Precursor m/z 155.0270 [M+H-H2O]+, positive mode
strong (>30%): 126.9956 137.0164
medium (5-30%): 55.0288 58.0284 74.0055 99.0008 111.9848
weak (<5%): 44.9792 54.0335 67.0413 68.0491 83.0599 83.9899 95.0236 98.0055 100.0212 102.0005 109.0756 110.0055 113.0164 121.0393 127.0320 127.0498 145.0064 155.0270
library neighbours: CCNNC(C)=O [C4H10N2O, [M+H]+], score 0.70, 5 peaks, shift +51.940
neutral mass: 172.0306
candidate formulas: C5H10ClFO3 (+0.2 ppm), C4H10FO4P (+1.2 ppm), C6H8N2O2S (-2.1 ppm), C4H2F2N6 (-3.6 ppm)
formula: C6H8N2O2S
fragments: 137.0164 C6H5N2S+, 127.0320 C5H7N2S+, 126.9956 C4H3N2OS+, 111.9848 C4H2NOS+, 99.0008 C3H3N2S+
name: 5-(ethylamino)-1,3-thiazole-4-carboxylic acid
smiles: CCNc1scnc1C(=O)O
instrument: Orbitrap ID-X
collision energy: 30% (normalized)
